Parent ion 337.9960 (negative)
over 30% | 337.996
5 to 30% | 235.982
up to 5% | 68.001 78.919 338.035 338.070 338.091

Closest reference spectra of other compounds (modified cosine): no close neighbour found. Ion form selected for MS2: [M-H]-. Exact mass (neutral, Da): 339.0041. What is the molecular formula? C13H14BrN3OS. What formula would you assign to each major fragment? 235.982 C9H7BrN3-. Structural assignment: CCC1SC(NN=C(C)c2ccc(Br)cc2)=NC1=O. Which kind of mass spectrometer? Orbitrap ID-X. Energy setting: NCE 20/45/60 merged.
